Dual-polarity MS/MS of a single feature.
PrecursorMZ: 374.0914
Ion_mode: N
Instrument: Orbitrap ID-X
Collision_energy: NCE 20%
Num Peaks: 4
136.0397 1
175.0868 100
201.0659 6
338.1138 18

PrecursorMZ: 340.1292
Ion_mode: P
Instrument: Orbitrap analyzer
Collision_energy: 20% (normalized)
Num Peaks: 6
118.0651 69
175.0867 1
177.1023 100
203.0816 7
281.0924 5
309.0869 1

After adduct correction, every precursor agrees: 339.1220 from 374.0914 as [M+Cl]-; 339.1219 from 340.1292 as [M+H]+.
Write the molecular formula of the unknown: C18H17N3O4. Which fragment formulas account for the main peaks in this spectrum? from the [M+Cl]- precursor, 338.1138 C18H16N3O4-. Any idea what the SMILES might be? CNC(=O)C1Cc2ccccc2N1C(=O)Nc1ccc2c(c1)OCO2.
